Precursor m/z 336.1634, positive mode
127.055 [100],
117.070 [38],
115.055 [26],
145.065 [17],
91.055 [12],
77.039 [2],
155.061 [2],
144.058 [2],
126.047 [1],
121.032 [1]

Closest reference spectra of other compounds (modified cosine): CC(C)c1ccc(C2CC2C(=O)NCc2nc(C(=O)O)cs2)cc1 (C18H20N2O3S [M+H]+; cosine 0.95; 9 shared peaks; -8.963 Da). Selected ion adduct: [M+H]+. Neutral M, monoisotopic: 335.1555. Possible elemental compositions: C8H21ClF3N9 (+0.2 ppm), C18H25NO3S (+1.8 ppm), C13H26ClN5OS (+4.4 ppm), C10H21F4N5O3 (-5.8 ppm); 38 CHNOPSFCl formulas within 10 ppm. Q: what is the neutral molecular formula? C18H25NO3S. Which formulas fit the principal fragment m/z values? 127.055 C10H7+, 117.070 C9H9+, 115.055 C9H7+. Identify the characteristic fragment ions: 91.055 = benzyl/tropylium, 77.039 = phenyl. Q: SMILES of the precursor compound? CC(C)c1ccc(C2CC2C(=O)N2CCCS(=O)(=O)CC2)cc1. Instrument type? Bruker timsTOF Pro 2. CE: 60 eV. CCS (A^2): 182.5.
